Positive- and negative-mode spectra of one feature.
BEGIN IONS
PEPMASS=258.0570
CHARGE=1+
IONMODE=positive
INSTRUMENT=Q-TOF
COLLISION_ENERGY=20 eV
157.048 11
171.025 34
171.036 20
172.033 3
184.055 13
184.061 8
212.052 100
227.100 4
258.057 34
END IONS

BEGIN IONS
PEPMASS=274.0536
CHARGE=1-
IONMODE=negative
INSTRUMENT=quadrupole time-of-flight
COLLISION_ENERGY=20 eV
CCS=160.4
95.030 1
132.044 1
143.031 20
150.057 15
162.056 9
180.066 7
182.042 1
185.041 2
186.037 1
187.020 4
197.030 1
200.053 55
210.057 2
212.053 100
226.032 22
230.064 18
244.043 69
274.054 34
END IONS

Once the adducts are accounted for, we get 275.0603 from 258.0570 as [M+H-H2O]+; 275.0609 from 274.0536 as [M-H]-.
{"formula": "C11H11F2NO5", "fragments": "from the [M-H]- precursor, 244.043 C10H8F2NO4-; 226.032 C10H6F2NO3-; 212.053 C10H8F2NO2-; 200.053 C9H8F2NO2-; 143.031 C7H5F2O-", "smiles": "O=C(NC(CO)C(=O)O)c1cccc(OC(F)F)c1"}
